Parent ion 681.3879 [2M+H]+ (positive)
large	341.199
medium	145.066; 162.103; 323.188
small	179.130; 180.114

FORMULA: C19H24N4O2
FRAGMENTS: 341.199 C19H25N4O2+; 323.188 C19H23N4O+; 180.114 C9H14N3O+; 162.103 C9H12N3+; 145.066 C10H9O+
SMILES: Cn1cnnc1C1CC(O)C(CNC(=O)c2cccc(C3CC3)c2)C1
NAME: 3-cyclopropyl-N-{[(1R,2R,4S)-2-hydroxy-4-(4-methyl-4H-1,2,4-triazol-3-yl)cyclopentyl]methyl}benzamide
INSTRUMENT: Bruker timsTOF Pro 2
COLLISION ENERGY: stepped 20/40/60 eV
CCS: 253.7
